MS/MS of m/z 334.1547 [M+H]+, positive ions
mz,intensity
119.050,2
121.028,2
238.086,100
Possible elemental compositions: C20H19N3O2 (-0.9 ppm), C14H24ClF4NO (-2.5 ppm), C15H22F3N3S (-3.7 ppm), C8H22F2N7O3P (-4.7 ppm); 22 CHNOPSFCl formulas within 5 ppm. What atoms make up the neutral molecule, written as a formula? C20H19N3O2. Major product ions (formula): 238.086 C15H12NO2+. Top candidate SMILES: Cc1cccc(C(=O)Nc2ccc(C(=O)n3nc(C)cc3C)cc2)c1. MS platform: Orbitrap ID-X. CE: 15% (normalized).
